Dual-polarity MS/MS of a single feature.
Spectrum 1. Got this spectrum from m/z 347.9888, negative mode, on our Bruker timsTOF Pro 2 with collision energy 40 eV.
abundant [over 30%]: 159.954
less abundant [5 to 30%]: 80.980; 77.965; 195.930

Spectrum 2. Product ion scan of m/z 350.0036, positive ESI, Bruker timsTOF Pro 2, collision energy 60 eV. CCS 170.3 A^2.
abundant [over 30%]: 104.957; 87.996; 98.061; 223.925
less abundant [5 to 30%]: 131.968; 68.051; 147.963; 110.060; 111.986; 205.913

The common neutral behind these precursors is 348.9961 from 347.9888 as [M-H]-, 348.9963 from 350.0036 as [M+H]+.
formula	C11H12ClN3O4S2
fragments	from the [M+H]+ precursor, 223.925 C5H3ClNO3S2+; 205.913 C5HClNO2S2+; 110.060 C6H8NO+; 98.061 C5H8NO+; 68.051 C4H6N+
smiles	Cc1noc(C)c1CNC(=O)c1cc(Cl)sc1S(N)(=O)=O
